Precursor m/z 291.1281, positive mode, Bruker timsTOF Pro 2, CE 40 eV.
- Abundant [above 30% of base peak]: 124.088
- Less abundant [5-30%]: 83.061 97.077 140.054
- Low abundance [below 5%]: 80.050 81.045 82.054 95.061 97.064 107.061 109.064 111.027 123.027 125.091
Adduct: [M+H]+
Formula: C14H18N4OS
Fragments: 140.054 C7H10NS+; 124.088 C6H10N3+; 111.027 C6H7S+; 97.077 C5H9N2+; 95.061 C5H7N2+; 83.061 C4H7N2+
Smiles: CC(Nc1cnn(C)c1)C(=O)N1CCc2sccc2C1
